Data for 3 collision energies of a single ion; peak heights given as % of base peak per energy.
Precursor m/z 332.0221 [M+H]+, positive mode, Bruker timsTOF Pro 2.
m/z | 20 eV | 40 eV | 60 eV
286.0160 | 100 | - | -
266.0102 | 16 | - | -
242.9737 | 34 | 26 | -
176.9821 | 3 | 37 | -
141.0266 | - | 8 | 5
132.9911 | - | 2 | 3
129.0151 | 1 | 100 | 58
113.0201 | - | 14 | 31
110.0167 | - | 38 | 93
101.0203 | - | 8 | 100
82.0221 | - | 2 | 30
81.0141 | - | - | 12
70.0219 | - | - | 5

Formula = C10H9F4NO5S
Smiles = c1(OC(F)(F)F)cccc(F)c1S(=O)(=O)NC(C)C(=O)O
Name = 2-[2-fluoro-6-(trifluoromethoxy)benzenesulfonamido]propanoic acid
